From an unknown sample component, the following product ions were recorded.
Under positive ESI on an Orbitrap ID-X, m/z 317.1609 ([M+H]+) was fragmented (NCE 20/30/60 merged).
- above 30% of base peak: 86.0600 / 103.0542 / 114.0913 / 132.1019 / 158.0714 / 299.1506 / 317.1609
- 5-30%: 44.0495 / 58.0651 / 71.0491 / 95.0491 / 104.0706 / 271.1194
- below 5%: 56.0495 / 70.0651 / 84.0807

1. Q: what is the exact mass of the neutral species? 316.1535
2. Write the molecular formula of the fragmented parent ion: C16H21N4O3+
3. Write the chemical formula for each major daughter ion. 299.1506 C16H19N4O2+; 158.0714 C9H8N3+; 132.1019 C6H14NO2+; 114.0913 C6H12NO+; 86.0600 C4H8NO+; 71.0491 C4H7O+; 58.0651 C3H8N+; 44.0495 C2H6N+
4. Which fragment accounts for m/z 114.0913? C6H12NO+
5. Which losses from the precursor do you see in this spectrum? H2O (water) to 299.1506
6. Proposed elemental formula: C16H20N4O3
7. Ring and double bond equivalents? 9
8. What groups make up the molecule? amide, alcohol, benzene ring, morpholine
9. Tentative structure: O=C(Cc1cnn(-c2ccccc2)n1)N1CCOCC1CCO
